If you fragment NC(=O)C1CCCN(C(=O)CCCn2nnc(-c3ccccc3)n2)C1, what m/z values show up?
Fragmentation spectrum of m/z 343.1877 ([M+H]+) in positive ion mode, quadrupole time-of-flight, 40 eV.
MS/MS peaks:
strong (>30%): 197.1291 [C10H17N2O2+]
medium (5-30%): 187.0870 112.0766 [C6H10NO+]
weak (<5%): 127.0889 94.0645 [C6H8N+] 84.0798 [C5H10N+]
Collision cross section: 175.8
